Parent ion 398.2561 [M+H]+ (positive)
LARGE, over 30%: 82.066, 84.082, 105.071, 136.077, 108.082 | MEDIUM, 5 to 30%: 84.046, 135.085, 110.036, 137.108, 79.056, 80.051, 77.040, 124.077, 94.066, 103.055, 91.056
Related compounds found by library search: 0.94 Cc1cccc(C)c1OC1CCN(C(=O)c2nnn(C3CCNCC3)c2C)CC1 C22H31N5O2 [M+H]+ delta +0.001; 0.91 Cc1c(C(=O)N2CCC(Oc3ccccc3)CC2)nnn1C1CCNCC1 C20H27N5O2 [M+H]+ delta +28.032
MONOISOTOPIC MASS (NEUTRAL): 397.2478
Formulas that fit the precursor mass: C19H32FN5O3 (-0.2 ppm), C22H31N5O2 (+2.6 ppm), C16H33F2N5O4 (-3.1 ppm); 36 CHNOPSFCl formulas within 10 ppm
MolecularFormula: C22H31N5O2
Which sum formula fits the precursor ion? C22H32N5O2+
Interpreted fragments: 110.036 C4H4N3O+; 105.071 C8H9+; 84.082 C5H10N+; 84.046 C4H6NO+; 82.066 C5H8N+; 80.051 C5H6N+; 79.056 C6H7+; 77.040 C6H5+
Marker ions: 84.082 = tetrahydropyridinium (piperidine type); 77.040 = phenyl
Give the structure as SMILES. Cc1ccc(C)c(OC2CCN(C(=O)c3nnn(C4CCNCC4)c3C)CC2)c1
Instrument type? Bruker timsTOF Pro 2
Which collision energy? 60 eV
CCS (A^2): 217.8
